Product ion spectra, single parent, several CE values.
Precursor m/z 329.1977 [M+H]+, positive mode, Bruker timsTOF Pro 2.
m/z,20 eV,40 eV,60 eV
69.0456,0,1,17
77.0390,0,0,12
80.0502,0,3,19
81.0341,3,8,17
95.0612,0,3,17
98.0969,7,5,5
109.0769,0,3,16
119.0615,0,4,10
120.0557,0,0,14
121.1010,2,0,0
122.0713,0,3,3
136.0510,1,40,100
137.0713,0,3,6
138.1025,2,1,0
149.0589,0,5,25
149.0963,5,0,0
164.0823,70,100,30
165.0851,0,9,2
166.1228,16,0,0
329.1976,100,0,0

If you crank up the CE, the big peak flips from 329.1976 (C18H25N4O2+) to 136.0510 (C6H6N3O+).
Q: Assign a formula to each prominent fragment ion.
166.1228 C10H16NO+; 164.0823 C8H10N3O+; 149.0589 C9H9O2+; 136.0510 C6H6N3O+; 120.0557 C6H6N3+; 119.0615 C7H7N2+; 109.0769 C6H9N2+; 95.0612 C5H7N2+
Assigned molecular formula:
C18H24N4O2
Molecular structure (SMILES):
Cn1cc(NC(=O)N2CCCCCC2c2ccco2)c(C2CC2)n1
